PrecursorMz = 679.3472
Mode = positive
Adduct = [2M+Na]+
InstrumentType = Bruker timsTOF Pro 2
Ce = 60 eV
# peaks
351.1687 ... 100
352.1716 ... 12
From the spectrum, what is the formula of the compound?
C19H24N2O3
